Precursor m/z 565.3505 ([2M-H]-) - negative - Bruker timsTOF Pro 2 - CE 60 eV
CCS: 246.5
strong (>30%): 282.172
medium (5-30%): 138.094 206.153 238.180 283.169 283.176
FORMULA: C15H25NO4
NAME: 1-[1-(2-methoxyethyl)cyclopentanecarbonyl]piperidine-4-carboxylic acid
SMILES: COCCC1(C(=O)N2CCC(C(=O)O)CC2)CCCC1
